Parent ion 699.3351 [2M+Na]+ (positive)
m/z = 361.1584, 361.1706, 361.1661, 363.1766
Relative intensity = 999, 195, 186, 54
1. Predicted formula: C19H22N4O2
2. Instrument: Bruker timsTOF Pro 2
3. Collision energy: 60 eV
4. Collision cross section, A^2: 248.1
